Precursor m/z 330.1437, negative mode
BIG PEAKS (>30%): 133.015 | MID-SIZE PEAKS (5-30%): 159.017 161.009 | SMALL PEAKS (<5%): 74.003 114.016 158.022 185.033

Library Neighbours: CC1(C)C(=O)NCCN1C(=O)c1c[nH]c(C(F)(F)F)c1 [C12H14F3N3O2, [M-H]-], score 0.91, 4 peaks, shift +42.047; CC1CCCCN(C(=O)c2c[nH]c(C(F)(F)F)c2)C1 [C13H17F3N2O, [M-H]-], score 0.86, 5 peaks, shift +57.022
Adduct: [M-H]-
Candidate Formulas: C15H20F3N3O2 (+0.6 ppm), C20H23ClFN (+2.0 ppm), C12H22ClN7O2 (-4.1 ppm), C9H25N5O6S (-4.8 ppm), C13H19F6N3 (+8.0 ppm); 43 CHNOPSFCl formulas within 10 ppm
Formula: C15H20F3N3O2
Fragments: 161.009 C6H2F3NO-; 159.017 C6H2F3N2-; 133.015 C5H2F3N-; 114.016 C5H2F2N-
Smiles: CC(C)CC1C(=O)NCCCN1C(=O)c1c[nH]c(C(F)(F)F)c1
Instrument: Bruker timsTOF Pro 2
Collision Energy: 60 eV
Ccs: 174.8
